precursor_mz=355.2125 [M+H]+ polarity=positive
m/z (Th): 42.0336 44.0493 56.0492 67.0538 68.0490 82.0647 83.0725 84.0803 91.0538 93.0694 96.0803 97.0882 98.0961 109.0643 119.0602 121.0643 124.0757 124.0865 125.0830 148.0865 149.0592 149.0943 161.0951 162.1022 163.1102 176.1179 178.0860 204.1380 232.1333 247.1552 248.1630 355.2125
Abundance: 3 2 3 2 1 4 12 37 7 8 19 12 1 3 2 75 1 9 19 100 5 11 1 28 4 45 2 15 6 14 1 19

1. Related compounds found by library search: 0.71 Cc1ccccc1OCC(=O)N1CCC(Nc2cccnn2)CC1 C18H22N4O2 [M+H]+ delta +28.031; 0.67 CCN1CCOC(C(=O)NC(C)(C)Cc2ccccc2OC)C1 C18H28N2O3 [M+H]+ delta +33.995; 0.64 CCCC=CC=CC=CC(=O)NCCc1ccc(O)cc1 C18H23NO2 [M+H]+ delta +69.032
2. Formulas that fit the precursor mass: C12H30N6O4S (+0.8 ppm), C20H26N4O2 (-1.0 ppm), C11H28FN8O2P (-1.3 ppm), C15H26F4N4O (+2.7 ppm); 19 CHNOPSFCl formulas within 5 ppm
3. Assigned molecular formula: C20H26N4O2
4. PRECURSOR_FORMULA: C20H27N4O2+
5. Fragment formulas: 176.1179 C10H14N3+; 162.1022 C9H12N3+; 148.0865 C8H10N3+; 121.0643 C8H9O+; 84.0803 C5H10N+
6. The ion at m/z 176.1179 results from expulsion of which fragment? C10H13NO2
7. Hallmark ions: 84.0803 = tetrahydropyridinium (piperidine type)
8. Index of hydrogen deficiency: 10
9. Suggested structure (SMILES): Cc1cnc(N(C)C2CCCN(C(=O)COc3ccccc3C)C2)nc1
10. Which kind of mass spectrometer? Orbitrap ID-X
11. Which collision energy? NCE 45
